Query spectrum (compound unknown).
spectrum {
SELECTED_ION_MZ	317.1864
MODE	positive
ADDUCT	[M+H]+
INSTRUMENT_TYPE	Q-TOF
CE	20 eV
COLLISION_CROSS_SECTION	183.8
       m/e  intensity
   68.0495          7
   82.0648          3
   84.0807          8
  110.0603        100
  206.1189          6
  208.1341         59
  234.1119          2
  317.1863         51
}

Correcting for [M+H]+, the parent compound comes out at 317.1864 - 1.0073 = 316.1791 Da.
24 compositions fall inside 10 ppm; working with C18H24N2O3 (+1.4 ppm; RDBE 8).
Product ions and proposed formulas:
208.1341 C12H18NO2+, loss of C6H7NO
206.1189 C12H16NO2+, loss of C6H9NO
110.0603 C6H8NO+, loss of C12H17NO2
84.0807 C5H10N+, loss of C13H15NO3; tetrahydropyridinium (piperidine type)
68.0495 C4H6N+, loss of C14H19NO3
Note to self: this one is COc1ccc(OC2CCN(Cc3c(C)noc3C)CC2)cc1, C18H24N2O3.
